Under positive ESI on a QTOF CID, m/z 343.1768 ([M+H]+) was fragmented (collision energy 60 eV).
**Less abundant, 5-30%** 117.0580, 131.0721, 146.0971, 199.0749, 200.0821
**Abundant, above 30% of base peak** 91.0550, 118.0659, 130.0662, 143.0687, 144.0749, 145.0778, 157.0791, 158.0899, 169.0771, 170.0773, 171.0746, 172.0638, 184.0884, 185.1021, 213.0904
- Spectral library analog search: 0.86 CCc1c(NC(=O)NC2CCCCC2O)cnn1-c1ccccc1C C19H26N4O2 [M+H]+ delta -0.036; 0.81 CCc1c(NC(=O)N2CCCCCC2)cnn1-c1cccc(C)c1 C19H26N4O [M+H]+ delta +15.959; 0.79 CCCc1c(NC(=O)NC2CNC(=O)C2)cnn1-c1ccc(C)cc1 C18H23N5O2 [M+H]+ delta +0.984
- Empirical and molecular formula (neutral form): C18H22N4O3
- Which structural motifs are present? carboxylic acid, urea, benzene ring, pyrazole
- Give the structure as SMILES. CCc1c(NC(=O)NC2CC(C(=O)O)C2)cnn1-c1ccccc1C
